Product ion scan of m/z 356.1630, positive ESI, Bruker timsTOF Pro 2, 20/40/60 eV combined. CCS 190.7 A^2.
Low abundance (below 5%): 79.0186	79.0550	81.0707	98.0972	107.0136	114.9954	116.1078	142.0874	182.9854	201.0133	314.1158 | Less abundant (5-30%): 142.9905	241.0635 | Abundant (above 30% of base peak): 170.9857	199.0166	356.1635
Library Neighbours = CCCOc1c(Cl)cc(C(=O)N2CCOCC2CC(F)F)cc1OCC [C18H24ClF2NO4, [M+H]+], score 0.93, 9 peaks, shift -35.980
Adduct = [M+H]+
Candidate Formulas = C11H23ClF5N5 (-1.4 ppm), C18H26ClNO4 (+1.9 ppm), C12H18F5N7 (+3.8 ppm), C12H21N9O2S (+5.2 ppm), C12H24F2N5O3P (-7.8 ppm); 58 CHNOPSFCl formulas within 10 ppm
Formula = C18H26ClNO4
Precursor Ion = C18H27ClNO4+
Fragments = 314.1158 C15H21ClNO4+; 241.0635 C12H14ClO3+; 199.0166 C9H8ClO3+; 107.0136 C6H3O2+
Neutral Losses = C3H6 (propene) to 314.1158
Name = [(3S,4S)-1-(3-chloro-5-ethoxy-4-propoxybenzoyl)-4-methylpyrrolidin-3-yl]methanol
Smiles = CCCOc1c(Cl)cc(C(=O)N2CC(C)C(CO)C2)cc1OCC
